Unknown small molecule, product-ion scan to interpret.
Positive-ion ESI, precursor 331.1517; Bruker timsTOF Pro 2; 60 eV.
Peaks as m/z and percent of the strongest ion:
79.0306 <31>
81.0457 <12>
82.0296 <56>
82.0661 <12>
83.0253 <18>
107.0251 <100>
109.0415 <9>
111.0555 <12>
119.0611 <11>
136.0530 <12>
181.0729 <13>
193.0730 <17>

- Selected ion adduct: [M+H]+
- Formula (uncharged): C15H18N6O3
- Molecular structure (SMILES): Cc1noc(C2CCCN(c3c(C#N)c(=O)n(C)c(=O)n3C)C2)n1
